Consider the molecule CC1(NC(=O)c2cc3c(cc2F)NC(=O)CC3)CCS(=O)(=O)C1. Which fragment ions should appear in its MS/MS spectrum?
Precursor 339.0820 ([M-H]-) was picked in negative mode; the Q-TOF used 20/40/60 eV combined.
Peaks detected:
144.046 3 (C9H6NO-)
145.041 4 (C8H5N2O-)
162.036 6 (C9H5FNO-)
163.044 3
164.052 24 (C9H7FNO-)
177.060 13
189.047 8 (C10H6FN2O-)
190.067 3 (C11H9FNO-)
207.058 45 (C10H8FN2O2-)
245.110 5 (C14H14FN2O-)
247.089 8 (C13H12FN2O2-)
275.121 6 (C15H16FN2O2-)
339.082 100 (C15H16FN2O4S-)
